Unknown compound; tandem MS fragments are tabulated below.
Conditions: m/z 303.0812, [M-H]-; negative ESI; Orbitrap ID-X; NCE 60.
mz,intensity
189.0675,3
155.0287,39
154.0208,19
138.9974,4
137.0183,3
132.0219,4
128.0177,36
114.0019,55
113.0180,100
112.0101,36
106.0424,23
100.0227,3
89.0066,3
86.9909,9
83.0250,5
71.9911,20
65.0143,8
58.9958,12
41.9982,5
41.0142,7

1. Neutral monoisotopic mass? 304.0882
2. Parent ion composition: C15H15N2O3S-
3. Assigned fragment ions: 155.0287 C6H7N2OS-, 128.0177 C5H6NOS-, 113.0180 C4H5N2S-
4. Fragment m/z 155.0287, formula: C6H7N2OS-
5. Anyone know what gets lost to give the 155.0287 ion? C9H8O2
6. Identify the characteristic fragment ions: 41.9982 = cyanate
7. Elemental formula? C15H16N2O3S
8. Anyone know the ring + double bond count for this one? 9
9. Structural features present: amide, ketone, methoxy, benzene ring, thiazole
10. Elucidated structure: COc1ccc(CC(=O)Nc2nc(C)c(C(C)=O)s2)cc1
